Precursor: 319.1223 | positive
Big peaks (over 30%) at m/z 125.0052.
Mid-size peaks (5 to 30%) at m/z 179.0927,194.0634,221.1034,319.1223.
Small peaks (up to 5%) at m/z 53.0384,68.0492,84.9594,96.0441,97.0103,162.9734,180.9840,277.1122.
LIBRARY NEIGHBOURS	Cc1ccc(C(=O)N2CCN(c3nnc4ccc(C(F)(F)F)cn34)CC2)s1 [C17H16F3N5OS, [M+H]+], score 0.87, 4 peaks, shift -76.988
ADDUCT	[M+H]+
CANDIDATE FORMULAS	C15H18N4O2S (-0.1 ppm), C9H17F3N4O5 (-0.3 ppm), C12H25ClFO4P (-4.0 ppm); 29 CHNOPSFCl formulas within 5 ppm
FORMULA	C15H18N4O2S
SMILES	CC(=O)Nc1cnn(C2CCN(C(=O)c3cc(C)cs3)C2)c1
INSTRUMENT	Orbitrap ID-X
COLLISION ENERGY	stepped or merged NCE 20/30/60
